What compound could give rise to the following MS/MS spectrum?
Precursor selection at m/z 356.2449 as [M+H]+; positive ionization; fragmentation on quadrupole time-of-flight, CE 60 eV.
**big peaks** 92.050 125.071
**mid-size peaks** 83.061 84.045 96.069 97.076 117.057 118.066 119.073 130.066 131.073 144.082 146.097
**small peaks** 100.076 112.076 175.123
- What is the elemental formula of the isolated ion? C20H30N5O+
- Suggest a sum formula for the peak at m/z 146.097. C10H12N+
- How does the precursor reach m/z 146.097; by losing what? C10H18N4O
- what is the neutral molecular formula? C20H29N5O
- Calculate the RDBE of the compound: 9
- What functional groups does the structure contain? secondary amine, tertiary amine, pyridine, morpholine, imidazole
- Name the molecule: [cyclobutyl(pyridin-3-yl)methyl]({[(2S,3S)-4-methyl-3-(1-methyl-1H-imidazol-5-yl)morpholin-2-yl]methyl})amine
- In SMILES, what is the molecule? CN1CCOC(CNC(c2cccnc2)C2CCC2)C1c1cncn1C
